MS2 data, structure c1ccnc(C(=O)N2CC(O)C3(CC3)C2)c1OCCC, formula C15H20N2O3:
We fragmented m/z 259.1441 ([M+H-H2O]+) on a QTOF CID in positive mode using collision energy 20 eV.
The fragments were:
96.0806|6 (C6H10N+),122.0242|7 (C6H4NO2+),135.0690|4 (C8H9NO+),136.0758|21 (C8H10NO+),164.0710|100 (C9H10NO2+),217.0973|15 (C12H13N2O2+),259.1444|47 (C15H19N2O2+)
Ion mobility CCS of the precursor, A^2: 158.0
